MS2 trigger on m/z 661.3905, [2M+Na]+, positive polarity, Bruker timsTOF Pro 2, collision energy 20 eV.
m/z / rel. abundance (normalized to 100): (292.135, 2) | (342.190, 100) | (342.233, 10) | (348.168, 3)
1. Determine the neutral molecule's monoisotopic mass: 319.2008
2. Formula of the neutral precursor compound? C16H25N5O2
3. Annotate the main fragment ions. 342.190 C16H25N5NaO2+
